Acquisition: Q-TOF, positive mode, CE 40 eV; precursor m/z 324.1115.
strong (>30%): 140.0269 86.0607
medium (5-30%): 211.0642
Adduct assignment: [M+H]+
Candidate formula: C15H18ClN3O3
What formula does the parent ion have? C15H19ClN3O3+
Canonical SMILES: N1CCOC(C(=O)NC2CCN(c3ccccc3Cl)C2=O)C1
